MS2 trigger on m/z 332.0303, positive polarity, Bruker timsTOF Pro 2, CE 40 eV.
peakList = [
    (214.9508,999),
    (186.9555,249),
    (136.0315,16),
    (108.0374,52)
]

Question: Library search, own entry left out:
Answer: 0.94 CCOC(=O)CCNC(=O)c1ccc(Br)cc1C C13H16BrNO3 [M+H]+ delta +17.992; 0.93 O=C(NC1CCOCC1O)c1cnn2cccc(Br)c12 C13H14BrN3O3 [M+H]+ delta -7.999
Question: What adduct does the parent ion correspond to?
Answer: [M+H]+
Question: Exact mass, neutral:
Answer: 331.0219
Question: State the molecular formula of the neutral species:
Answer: C13H15BrFNO3
Question: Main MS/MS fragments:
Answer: 214.9508 C8H5BrFO+, 186.9555 C7H5BrF+, 108.0374 C7H5F+
Question: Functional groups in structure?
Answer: amide; alcohol; benzene ring; piperidine; aryl fluoride; aryl bromide
Question: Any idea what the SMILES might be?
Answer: Cc1c(Br)ccc(F)c1C(=O)N1CC(O)CC(O)C1
